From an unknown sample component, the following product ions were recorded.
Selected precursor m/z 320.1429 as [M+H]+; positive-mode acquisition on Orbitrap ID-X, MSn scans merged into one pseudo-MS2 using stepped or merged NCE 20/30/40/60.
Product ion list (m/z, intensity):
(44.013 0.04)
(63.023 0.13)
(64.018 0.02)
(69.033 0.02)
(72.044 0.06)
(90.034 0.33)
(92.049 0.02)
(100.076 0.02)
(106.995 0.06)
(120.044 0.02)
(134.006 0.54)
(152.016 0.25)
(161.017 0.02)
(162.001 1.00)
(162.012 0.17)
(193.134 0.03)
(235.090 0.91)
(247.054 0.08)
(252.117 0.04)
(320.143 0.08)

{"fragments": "235.090 C12H15N2OS+; 162.001 C8H4NOS+; 134.006 C7H4NS+", "formula": "C16H21N3O2S", "groups": "amide, aniline nitrogen, benzene ring", "smiles": "CCN(CC)C(=O)c1cccc(NC(=S)NC(=O)C2CC2)c1"}
